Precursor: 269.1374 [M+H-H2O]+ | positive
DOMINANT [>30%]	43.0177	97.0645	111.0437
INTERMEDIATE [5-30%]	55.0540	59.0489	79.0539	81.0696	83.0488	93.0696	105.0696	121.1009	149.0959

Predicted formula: C14H22O6
Precursor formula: C14H21O5+
Peak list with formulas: 149.0959 C10H13O+, 111.0437 C6H7O2+, 97.0645 C6H9O+, 55.0540 C4H7+, 43.0177 C2H3O+
What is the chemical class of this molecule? Lipids and lipid-like molecules > Fatty Acyls > Fatty alcohols
SMILES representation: CCC(C)(C(=O)CC1C(=O)OC(C)(O)C1C)C(=O)OC
Common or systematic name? methyl 2-ethyl-4-[(3R,4R,5S)-5-hydroxy-4,5-dimethyl-2-oxooxolan-3-yl]-2-methyl-3-oxobutanoate
Organisms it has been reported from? Curvularia spicifera
Which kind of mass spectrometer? Orbitrap ID-X
Which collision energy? 60% (normalized)
